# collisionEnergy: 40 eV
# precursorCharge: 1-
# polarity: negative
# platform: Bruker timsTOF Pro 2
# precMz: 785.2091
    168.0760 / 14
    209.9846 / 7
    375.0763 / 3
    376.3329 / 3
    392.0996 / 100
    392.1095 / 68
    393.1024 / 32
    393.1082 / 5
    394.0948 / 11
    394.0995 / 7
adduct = [2M-H]-
formula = C18H20ClN3O5
fragments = 168.0760 C7H10N3O2-
rdbe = 10
smiles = O=C1NC(=O)C2(CCN(C(=O)Cc3cc(Cl)c4c(c3)OCCCO4)CC2)N1
